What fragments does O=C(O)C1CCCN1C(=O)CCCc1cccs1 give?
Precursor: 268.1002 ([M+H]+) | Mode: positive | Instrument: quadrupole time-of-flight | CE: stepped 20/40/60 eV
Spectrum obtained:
# MAJOR [above 30% of base peak]
97.0111 [C5H5S+], 153.0377 [C8H9OS+], 116.0710 [C5H10NO2+]
# MODERATE [5-30%]
135.0267 [C8H7S+], 70.0657 [C4H8N+], 125.0426 [C7H9S+], 268.1011 [C13H18NO3S+], 91.0546
CCS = 156.1
